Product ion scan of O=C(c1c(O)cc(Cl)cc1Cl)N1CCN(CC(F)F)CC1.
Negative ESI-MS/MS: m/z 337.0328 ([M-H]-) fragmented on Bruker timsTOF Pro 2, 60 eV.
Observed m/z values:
STRONG, above 30% of base peak:
89.003 [C6HO-] 144.009 [C8H2NO2-] 160.956 [C6H3Cl2O-] 265.079 [C13H11F2N2O2-]
MEDIUM, 5-30%:
87.996 124.980 [C6H2ClO-] 199.050 [C11H7N2O2-] 237.083 [C12H11F2N2O-]
CCS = 171.7
